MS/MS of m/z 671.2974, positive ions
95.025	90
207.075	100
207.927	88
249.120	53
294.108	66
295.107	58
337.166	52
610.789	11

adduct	[2M+H]+
formula	C17H19F2N3O2
groups	amide, benzene ring, morpholine, pyrazole, aryl fluoride
smiles	CC(C)n1cc(C(=O)N2CCOC(c3ccc(F)c(F)c3)C2)cn1
name	2-(3,4-difluorophenyl)-4-[1-(propan-2-yl)-1H-pyrazole-4-carbonyl]morpholine
instrument	Bruker timsTOF Pro 2
collision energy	60 eV
ccs	252.6
